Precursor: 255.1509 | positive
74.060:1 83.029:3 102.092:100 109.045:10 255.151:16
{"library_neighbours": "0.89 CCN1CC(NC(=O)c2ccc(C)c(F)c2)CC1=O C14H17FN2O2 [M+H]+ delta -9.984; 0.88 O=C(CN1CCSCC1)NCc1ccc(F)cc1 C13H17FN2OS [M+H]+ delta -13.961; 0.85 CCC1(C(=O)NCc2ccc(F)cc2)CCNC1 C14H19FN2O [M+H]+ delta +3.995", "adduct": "[M+H]+", "candidate_formulas": "C13H19FN2O2 (+2.2 ppm), C10H20F2N2O3 (-2.3 ppm), C6H16F2N8O (+8.3 ppm), C8H22N4O3S (+9.3 ppm); 12 CHNOPSFCl formulas within 10 ppm", "formula": "C13H19FN2O2", "smiles": "CCN(CCO)CC(=O)NCc1ccc(F)cc1", "name": "2-[ethyl(2-hydroxyethyl)amino]-N-[(4-fluorophenyl)methyl]acetamide", "instrument": "Bruker timsTOF Pro 2", "collision_energy": "20/40/60 eV combined", "ccs": "161.0"}
